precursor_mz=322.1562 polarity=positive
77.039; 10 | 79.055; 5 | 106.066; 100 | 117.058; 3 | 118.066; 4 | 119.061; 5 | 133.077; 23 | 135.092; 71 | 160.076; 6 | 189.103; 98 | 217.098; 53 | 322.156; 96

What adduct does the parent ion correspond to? [M+H]+. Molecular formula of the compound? C19H19N3O2. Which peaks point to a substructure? 77.039 = phenyl. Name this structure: 1-phenyl-4-(1,2,3,4-tetrahydro-1,5-naphthyridine-1-carbonyl)pyrrolidin-2-one. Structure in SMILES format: O=C1CC(C(=O)N2CCCc3ncccc32)CN1c1ccccc1. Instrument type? Bruker timsTOF Pro 2. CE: stepped 20/40/60 eV.
